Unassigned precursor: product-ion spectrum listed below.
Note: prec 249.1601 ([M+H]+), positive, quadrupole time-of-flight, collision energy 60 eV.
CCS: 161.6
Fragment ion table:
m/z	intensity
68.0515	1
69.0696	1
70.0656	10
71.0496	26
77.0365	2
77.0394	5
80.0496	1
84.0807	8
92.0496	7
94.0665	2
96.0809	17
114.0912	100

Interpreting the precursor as [M+H]+ gives M = 249.1601 - 1.0073, i.e. 248.1528 Da.
Against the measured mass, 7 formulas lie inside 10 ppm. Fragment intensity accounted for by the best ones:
C7H20N8S -1.4 ppm, 92%
C14H20N2O2 +1.4 ppm, 99%
C11H21FN2O3 -3.2 ppm, 95%
C7H17FN8O +7.6 ppm, 95%
Fragment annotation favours C14H20N2O2, with a +1.4 ppm error and RDBE of 6.
Explained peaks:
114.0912 C6H12NO+, loss of C8H9NO
96.0809 C6H10N+, loss of C8H11NO2
84.0807 C5H10N+, loss of C9H11NO2; tetrahydropyridinium (piperidine type)
71.0496 C4H7O+, loss of C10H14N2O
70.0656 C4H8N+, loss of C10H13NO2
On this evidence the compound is 3-(4-hydroxypiperidin-1-yl)-N-phenylpropanamide (C14H20N2O2), SMILES c1ccccc1NC(=O)CCN1CCC(O)CC1.
